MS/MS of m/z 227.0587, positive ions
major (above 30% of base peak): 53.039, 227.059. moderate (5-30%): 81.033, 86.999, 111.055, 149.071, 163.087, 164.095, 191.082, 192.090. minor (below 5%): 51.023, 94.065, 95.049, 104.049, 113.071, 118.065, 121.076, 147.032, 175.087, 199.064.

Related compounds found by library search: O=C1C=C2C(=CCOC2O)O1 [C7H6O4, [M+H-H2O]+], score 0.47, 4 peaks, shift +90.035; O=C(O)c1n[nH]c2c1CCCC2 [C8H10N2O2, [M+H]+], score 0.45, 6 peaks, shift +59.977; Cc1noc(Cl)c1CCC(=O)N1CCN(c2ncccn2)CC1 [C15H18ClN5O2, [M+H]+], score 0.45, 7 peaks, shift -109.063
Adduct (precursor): [M+H]+
How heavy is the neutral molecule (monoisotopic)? 226.0509
Q: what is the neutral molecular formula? C10H11ClN2O2
Exercise: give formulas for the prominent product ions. 199.064 C9H12ClN2O+, 192.090 C10H12N2O2+, 191.082 C10H11N2O2+, 175.087 C10H11N2O+, 164.095 C9H12N2O+, 163.087 C9H11N2O+, 149.071 C8H9N2O+
Common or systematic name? Monochlorobimane
Assigned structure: c1(C)c(C)n2c(CCl)c(C)c(=O)n2c1=O
MS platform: Orbitrap ID-X, MSn scans merged into one pseudo-MS2
Collision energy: NCE 20/40/45/60 merged
